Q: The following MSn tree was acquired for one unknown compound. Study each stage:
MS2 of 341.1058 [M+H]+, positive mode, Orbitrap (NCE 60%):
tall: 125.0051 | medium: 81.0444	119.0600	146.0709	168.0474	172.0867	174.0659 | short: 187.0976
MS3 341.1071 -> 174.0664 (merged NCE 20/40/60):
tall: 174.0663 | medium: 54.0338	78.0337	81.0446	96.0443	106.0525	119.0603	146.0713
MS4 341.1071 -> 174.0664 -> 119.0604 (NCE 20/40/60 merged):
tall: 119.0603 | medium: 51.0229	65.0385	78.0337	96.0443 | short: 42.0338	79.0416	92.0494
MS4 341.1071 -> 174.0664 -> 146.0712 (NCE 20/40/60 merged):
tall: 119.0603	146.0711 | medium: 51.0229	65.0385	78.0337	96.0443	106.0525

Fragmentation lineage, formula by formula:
C17H17N4O2S+ -(C8H9NOS)-> C9H8N3O+ -(C2HNO)-> C7H7N2+
C17H17N4O2S+ -(C8H9NOS)-> C9H8N3O+ -(CO)-> C8H8N3+
What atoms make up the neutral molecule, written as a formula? C17H16N4O2S
SMILES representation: Cc1csc(C(=O)NCCn2ccn3nc(-c4ccco4)cc23)c1
